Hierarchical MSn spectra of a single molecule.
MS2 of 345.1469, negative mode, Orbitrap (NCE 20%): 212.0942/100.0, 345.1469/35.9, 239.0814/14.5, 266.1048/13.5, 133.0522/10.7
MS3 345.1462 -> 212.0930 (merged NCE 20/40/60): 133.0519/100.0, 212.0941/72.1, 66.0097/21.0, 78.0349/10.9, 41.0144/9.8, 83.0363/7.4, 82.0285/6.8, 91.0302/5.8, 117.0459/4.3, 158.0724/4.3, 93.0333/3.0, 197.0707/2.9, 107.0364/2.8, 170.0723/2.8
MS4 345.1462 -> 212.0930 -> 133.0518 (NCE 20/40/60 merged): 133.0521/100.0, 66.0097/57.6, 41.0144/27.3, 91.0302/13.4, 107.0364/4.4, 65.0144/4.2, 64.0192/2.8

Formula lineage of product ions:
C19H17N6O- -(C8H7NO)-> C11H10N5- -(C5H5N)-> C6H5N4-
ADDUCT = [M-H]-
FORMULA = C19H18N6O
SMILES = CC1=C(C(=O)Nc2ccccc2C)C(c2cccnc2)n2ncnc2N1
